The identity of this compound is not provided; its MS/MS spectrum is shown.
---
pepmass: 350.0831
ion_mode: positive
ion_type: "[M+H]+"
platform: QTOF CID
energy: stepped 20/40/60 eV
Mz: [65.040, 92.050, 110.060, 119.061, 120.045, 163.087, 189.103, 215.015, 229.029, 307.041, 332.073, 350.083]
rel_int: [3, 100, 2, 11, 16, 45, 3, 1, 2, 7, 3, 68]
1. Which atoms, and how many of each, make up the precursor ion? C17H18Cl2N3O+
2. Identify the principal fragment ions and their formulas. 307.041 C15H13Cl2N2O+; 189.103 C11H13N2O+; 163.087 C9H11N2O+; 120.045 C7H6NO+; 119.061 C7H7N2+; 92.050 C6H6N+
3. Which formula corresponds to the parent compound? C17H17Cl2N3O
4. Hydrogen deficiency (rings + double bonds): 10
5. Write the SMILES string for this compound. Cc1cccnc1C(=O)N1CCN(c2ccc(Cl)c(Cl)c2)CC1
6. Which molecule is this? 1-(3,4-dichlorophenyl)-4-(3-methylpyridine-2-carbonyl)piperazine
